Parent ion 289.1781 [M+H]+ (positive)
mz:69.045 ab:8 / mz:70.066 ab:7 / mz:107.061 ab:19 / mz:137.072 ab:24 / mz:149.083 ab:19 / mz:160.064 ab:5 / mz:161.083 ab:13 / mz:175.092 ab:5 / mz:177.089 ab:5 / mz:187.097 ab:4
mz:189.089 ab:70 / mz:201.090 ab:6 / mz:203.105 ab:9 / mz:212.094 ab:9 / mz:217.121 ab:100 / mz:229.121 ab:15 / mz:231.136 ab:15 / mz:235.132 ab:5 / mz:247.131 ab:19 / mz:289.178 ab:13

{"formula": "C14H20N6O", "precursor_ion": "C14H21N6O+", "fragments": "247.131 C11H15N6O+; 217.121 C10H13N6+; 189.089 C8H9N6+", "rdbe": "8", "smiles": "CC1CCN(c2cc(-n3cccn3)nc(N)n2)CC(C)O1", "instrument": "Bruker timsTOF Pro 2", "collision_energy": "40 eV", "ccs": "169.9"}
